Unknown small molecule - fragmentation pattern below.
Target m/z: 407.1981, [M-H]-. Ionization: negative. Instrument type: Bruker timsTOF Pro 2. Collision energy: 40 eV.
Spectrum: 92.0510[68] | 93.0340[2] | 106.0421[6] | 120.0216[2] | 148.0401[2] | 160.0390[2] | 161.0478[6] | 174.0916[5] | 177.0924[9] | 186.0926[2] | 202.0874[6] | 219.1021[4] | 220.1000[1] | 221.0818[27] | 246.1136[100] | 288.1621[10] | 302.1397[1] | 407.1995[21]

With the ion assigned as [M-H]-, the free molecule has mass 407.1981 + 1.0073 = 408.2054.
10 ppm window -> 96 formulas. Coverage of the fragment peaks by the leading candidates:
C17H28N8O2S -0.5 ppm, 100%
C24H28N2O4 +1.1 ppm, 100%
C21H29FN2O5 -1.7 ppm, 100%
C19H29ClN6O2 +3.2 ppm, 100%
Coverage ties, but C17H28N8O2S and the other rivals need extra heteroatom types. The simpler C24H28N2O4 is right (+1.1 ppm; RDBE 12).
What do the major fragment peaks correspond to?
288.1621 C17H22NO3-, loss of C7H5NO
246.1136 C14H16NO3-, loss of C10H11NO
219.1021 C13H15O3-, loss of C11H12N2O
202.0874 C12H12NO2-, loss of C12H15NO2
177.0924 C11H13O2-, loss of C13H14N2O2
174.0916 C11H12NO-, loss of C13H15NO3
161.0478 C9H7NO2-, loss of C15H20NO2
106.0421 C7H6O-, loss of C17H21N2O3
92.0510 C6H6N-, loss of C18H21NO4
Proposed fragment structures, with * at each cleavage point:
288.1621 *C1CCN(C(=O)c2ccc(OCC3CCCO3)cc2)CC1
202.0874 *Oc1ccc(C(=O)N2CCC(*)CC2)cc1
177.0924 *c1ccc(OCC2CCCO2)cc1
106.0421 *COc1ccc(*)cc1
Pretty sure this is O=C(Nc1ccccc1)C1CCN(C(=O)c2ccc(OCC3CCCO3)cc2)CC1 - formula checks out as C24H28N2O4.
